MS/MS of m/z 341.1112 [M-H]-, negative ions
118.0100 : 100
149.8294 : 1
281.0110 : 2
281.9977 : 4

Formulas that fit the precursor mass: C11H18ClF3N6O (+0.6 ppm), C19H16F2N2O2 (+1.4 ppm), C22H18N2S (-1.7 ppm); 78 CHNOPSFCl formulas within 10 ppm
Predicted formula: C19H16F2N2O2
Main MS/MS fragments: 118.0100 C7HFN-
Neutral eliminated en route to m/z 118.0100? C12H14FNO2
Output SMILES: CCOc1ccc(C2CC2NC(=O)c2c(F)cc(C#N)cc2F)cc1
Instrument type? Bruker timsTOF Pro 2
Energy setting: 60 eV
CCS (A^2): 210.3
